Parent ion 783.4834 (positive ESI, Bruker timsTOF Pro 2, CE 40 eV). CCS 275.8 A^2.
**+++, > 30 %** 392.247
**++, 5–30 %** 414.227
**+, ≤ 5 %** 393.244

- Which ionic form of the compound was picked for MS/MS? [2M+H]+
- Which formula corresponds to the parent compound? C23H29N5O
- Give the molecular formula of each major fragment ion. 392.247 C23H30N5O+
- What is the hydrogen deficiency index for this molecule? 12
